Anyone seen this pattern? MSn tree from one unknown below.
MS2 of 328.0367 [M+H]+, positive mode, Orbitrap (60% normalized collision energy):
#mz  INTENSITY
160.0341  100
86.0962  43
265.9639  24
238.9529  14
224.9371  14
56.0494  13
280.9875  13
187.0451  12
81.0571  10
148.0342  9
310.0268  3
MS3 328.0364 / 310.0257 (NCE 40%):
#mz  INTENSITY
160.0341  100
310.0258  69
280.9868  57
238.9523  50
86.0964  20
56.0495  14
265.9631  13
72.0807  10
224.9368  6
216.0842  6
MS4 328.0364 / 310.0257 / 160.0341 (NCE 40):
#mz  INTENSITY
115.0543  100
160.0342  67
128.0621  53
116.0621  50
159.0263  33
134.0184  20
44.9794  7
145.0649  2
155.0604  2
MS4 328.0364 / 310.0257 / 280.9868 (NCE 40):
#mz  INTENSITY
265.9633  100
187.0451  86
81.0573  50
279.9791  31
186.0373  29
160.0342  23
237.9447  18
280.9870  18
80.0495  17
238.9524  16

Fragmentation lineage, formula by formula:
C14H19BrNOS+, minus H2O gives C14H17BrNS+, minus C4H9BrN gives C10H8S+
C14H19BrNOS+, minus H2O gives C14H17BrNS+, minus C2H5 gives C12H12BrNS+
Formula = C14H18BrNOS
Smiles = c1c(Br)ccc2sc(C(O)CN(CC)CC)cc12
